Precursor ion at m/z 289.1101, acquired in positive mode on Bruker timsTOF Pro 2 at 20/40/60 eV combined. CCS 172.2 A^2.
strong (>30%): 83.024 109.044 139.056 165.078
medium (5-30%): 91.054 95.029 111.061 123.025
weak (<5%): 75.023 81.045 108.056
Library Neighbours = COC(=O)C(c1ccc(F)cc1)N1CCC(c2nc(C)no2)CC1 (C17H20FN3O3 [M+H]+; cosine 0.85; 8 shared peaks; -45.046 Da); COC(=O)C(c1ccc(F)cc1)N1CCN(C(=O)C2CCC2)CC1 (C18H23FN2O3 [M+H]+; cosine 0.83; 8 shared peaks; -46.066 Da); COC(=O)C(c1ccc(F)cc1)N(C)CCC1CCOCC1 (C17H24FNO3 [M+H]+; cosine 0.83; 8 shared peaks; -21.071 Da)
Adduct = [M+H]+
Neutral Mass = 288.1023
Candidate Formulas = C14H13FN4O2 (+2.0 ppm), C12H18FN2O3P (-3.8 ppm), C9H14ClFN8 (+4.9 ppm), C11H19F3O3S (+7.4 ppm); 37 CHNOPSFCl formulas within 10 ppm
Formula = C14H13FN4O2
Diagnostic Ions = 109.044 = fluorobenzyl; 91.054 = benzyl/tropylium
Smiles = COC(c1ccc(F)cc1)c1noc(-c2ccnn2C)n1
